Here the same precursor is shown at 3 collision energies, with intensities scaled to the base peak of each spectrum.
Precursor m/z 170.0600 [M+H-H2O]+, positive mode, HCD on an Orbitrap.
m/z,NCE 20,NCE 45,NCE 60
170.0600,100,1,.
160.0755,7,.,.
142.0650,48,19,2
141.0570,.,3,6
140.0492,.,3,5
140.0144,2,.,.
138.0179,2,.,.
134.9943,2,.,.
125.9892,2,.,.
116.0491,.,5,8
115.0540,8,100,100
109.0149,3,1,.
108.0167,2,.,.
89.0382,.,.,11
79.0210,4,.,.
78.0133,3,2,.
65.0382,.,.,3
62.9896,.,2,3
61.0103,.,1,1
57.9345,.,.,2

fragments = 142.0650 C10H8N+
formula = C11H9NO2
smiles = Cc1ccc2cccc(C(=O)O)c2n1
